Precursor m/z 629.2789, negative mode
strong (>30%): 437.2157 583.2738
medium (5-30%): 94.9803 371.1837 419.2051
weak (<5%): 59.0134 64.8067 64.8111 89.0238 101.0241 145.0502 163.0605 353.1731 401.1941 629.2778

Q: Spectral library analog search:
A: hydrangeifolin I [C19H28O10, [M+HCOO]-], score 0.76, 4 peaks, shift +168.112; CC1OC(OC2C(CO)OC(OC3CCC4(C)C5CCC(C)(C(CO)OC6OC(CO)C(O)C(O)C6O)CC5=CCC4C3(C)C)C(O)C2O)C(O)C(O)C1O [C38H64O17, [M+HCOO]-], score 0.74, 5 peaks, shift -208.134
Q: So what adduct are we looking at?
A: [M+HCOO]-
Q: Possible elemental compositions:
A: C19H45Cl2F2N10O2P (-0.5 ppm), C34H43ClF2N2S (+0.6 ppm), C30H44F3N2O2PS (-1.1 ppm), C20H41ClN10O8 (+1.6 ppm), C29H44O12 (-4.4 ppm); 227 CHNOPSFCl formulas within 5 ppm
Q: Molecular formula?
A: C29H44O12
Q: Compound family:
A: Steroid lactones
Q: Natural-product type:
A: Terpenoids; Steroids
Q: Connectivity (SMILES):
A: CC1OC(OC2CC(O)C3(CO)C4C(O)CC5(C)C(C6=CC(=O)OC6)CCC5(O)C4CCC3(O)C2)C(O)C(O)C1O
Q: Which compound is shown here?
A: ouabain
Q: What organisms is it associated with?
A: Strophanthus kombe, Strophanthus gratus, Acokanthera schimperi, Acokanthera oppositifolia
Q: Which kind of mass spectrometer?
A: Orbitrap ID-X
Q: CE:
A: 20% (normalized)
